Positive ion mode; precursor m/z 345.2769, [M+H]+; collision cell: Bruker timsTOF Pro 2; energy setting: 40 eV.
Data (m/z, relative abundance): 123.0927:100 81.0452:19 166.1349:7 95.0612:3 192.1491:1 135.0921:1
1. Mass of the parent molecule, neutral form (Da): 344.2688
2. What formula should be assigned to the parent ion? C19H33N6+
3. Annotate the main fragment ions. 166.1349 C9H16N3+; 123.0927 C7H11N2+; 81.0452 C4H5N2+
4. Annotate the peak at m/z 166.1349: C9H16N3+
5. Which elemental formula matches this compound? C19H32N6
6. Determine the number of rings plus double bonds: 7
7. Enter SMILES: CC(C)n1ccnc1CN(C)CC1CCCN(C)C1c1cnn(C)c1
